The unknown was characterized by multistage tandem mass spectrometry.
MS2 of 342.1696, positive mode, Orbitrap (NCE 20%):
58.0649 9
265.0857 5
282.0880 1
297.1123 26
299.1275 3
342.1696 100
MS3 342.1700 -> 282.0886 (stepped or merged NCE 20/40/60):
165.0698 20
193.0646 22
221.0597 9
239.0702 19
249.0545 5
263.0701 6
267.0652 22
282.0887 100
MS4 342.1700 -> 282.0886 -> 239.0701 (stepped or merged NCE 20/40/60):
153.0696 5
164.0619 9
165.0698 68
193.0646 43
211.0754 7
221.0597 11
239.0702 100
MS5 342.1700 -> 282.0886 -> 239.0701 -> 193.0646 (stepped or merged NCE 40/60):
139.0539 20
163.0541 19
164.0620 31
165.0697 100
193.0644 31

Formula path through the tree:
C20H24NO4+ -(C3H10N)-> C17H14O4+ -(C2H3O)-> C15H11O3+ -(CH2O2)-> C14H9O+
1. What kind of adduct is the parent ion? [M]+
2. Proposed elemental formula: C20H24NO4+
3. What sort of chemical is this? Alkaloids and derivatives / Aporphines
4. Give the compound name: Magnoflorine
5. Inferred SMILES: C[N+]1(C)CCc2cc(OC)c(O)c3c2C1Cc1ccc(OC)c(O)c1-3
